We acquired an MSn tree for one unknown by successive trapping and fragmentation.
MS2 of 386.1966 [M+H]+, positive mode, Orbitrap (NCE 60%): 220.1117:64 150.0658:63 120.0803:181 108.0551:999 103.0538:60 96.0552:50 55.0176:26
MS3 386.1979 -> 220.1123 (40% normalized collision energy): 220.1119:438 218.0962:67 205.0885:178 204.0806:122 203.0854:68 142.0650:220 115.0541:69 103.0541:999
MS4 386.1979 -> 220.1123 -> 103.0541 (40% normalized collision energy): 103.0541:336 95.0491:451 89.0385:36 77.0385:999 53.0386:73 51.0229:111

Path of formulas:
C23H24N5O+ -(C7H10N4O)-> C16H14N+ -(C8H7N)-> C8H7+
What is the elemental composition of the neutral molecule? C23H23N5O. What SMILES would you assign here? O=C(CCNc1ncccn1)NCC(c1ccccc1)c1c[nH]c2ccccc12.
